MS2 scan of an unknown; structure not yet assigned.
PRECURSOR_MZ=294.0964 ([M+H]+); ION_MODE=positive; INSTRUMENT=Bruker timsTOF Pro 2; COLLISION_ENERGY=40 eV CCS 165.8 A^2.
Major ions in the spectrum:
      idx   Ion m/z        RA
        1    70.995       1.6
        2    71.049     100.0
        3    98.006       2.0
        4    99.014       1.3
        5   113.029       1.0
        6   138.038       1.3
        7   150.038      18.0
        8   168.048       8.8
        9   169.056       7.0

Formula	C15H16FNO2S
Groups	benzene ring; thiazole; aryl fluoride
Smiles	Cc1ccc(OCc2csc(C3CCCO3)n2)cc1F
